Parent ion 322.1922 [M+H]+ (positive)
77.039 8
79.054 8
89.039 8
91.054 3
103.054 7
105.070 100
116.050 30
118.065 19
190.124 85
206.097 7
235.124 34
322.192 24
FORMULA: C20H23N3O
FRAGMENTS: 235.124 C16H15N2+; 190.124 C12H16NO+; 105.070 C8H9+
NEUTRAL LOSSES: C4H9NO (morpholine) to 235.124
DIAGNOSTIC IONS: 91.054 = benzyl/tropylium; 77.039 = phenyl
RDBE: 11
SMILES: N#Cc1cccc(CNCc2ccccc2CN2CCOCC2)c1
INSTRUMENT: Bruker timsTOF Pro 2
COLLISION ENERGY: stepped 20/40/60 eV
CCS: 175.7
